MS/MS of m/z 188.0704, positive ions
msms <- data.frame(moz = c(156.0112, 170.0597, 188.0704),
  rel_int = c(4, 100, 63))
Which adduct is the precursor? [M+H]+. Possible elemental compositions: C11H9NO2 (-1.1 ppm), C6H10ClN5 (+3.5 ppm). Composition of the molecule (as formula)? C11H9NO2. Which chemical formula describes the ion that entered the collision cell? C11H10NO2+. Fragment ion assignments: 170.0597 C11H8NO+. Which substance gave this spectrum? 2-methylquinoline-8-carboxylic Acid. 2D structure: Cc1ccc2cccc(C(=O)O)c2n1. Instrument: Orbitrap ID-X. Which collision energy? NCE 20.
